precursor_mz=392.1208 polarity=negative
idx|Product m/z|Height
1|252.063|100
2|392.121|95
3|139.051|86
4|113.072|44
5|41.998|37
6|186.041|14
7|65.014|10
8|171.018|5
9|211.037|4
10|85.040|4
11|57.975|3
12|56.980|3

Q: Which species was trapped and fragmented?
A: [M-H]-
Q: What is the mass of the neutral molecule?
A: 393.1293
Q: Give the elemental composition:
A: C17H23N5O2S2
Q: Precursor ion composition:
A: C17H22N5O2S2-
Q: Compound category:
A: Amino acids, peptides, and analogues
Q: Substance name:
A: A66
Q: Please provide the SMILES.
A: Cc1nc(NC(=O)N2CCCC2C(N)=O)sc1-c1csc(C(C)(C)C)n1
Q: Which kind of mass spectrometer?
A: Orbitrap ID-X, MSn scans merged into one pseudo-MS2
Q: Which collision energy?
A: NCE 20/30/40/60 merged
